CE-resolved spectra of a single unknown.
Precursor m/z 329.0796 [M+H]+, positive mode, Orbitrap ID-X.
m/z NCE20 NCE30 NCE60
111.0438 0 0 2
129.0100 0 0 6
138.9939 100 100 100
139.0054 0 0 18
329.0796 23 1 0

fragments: 138.9939 C7H4ClO+
formula: C16H13ClN4O2
smiles: COc1ccc(-c2nc(N)n(C(=O)c3ccccc3Cl)n2)cc1
